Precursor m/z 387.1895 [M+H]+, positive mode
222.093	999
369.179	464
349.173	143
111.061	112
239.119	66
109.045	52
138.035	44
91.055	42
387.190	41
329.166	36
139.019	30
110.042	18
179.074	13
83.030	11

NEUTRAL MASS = 386.1817
FORMULA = C19H25F3N2O3
SMILES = CC(C)(C)C(=O)Nc1ccc(F)c(C(=O)NCC2(O)CCC(F)(F)CC2)c1
INSTRUMENT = Bruker timsTOF Pro 2
COLLISION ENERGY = 20/40/60 eV combined
CCS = 200.1
